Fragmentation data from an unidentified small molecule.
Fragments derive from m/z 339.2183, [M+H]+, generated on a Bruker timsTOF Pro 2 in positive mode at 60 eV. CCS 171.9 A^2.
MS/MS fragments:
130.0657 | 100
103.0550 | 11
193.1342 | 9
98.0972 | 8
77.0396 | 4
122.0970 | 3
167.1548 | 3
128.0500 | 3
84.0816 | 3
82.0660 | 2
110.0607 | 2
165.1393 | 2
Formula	C20H26N4O
Smiles	O=C(NCc1cc2ccccc2[nH]1)N1CC2CN3CCCCC3C2C1
